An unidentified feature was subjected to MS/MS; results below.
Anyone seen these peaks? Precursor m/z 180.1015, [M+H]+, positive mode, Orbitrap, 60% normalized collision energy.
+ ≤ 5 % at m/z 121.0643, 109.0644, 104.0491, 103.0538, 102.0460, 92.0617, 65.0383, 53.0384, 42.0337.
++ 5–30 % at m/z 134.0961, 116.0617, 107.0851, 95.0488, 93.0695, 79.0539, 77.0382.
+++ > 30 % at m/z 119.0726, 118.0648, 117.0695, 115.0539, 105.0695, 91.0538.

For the [M+H]+ case the neutral comes to 180.1015 - 1.0073 = 179.0942 Da.
Filtering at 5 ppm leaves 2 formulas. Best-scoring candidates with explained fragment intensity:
C10H13NO2 -2.3 ppm, 82%
C5H14ClN5 +2.5 ppm, 0%
The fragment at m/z 91.0538 argues against C5H14ClN5, since only C10H13NO2 gives a fit, namely C7H7+.
Fragment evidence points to C10H13NO2; deviation -2.3 ppm, 5 rings plus double bonds.
Fragments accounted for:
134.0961 C9H12N+, loss of formic acid (or H2O + CO) (CH2O2)
119.0726 C8H9N+, loss of C2H5O2
118.0648 C8H8N+, loss of C2H6O2
117.0695 C9H9+, loss of CH5NO2
115.0539 C9H7+, loss of CH7NO2
105.0695 C8H9+, loss of glycine (C2H5NO2)
93.0695 C7H9+, loss of C3H5NO2
91.0538 C7H7+, loss of C3H7NO2; benzyl/tropylium
77.0382 C6H5+, loss of C4H9NO2; phenyl
Fragmentation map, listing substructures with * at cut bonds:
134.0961 *C(N)Cc1ccc(C)cc1
119.0726 *c1ccc(CC(*)N)cc1
118.0648 *c1ccc(CC(*)N)cc1
117.0695 *C(*)Cc1ccc(C)cc1
Everything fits Cc1ccc(CC(N)C(=O)O)cc1, a C10H13NO2 molecule.
